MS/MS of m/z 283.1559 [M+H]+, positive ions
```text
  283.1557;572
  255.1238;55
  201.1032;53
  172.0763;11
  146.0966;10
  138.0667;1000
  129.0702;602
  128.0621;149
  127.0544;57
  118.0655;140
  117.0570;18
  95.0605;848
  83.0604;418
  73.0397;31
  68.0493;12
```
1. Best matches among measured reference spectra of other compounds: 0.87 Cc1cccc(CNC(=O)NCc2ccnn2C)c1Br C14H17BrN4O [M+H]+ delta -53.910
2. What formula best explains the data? C16H18N4O
3. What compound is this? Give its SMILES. Cn1cc(CNC(=O)N2C3CCC2c2ccccc23)cn1
4. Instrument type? Bruker timsTOF Pro 2
5. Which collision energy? 20/40/60 eV combined
6. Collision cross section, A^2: 168.5
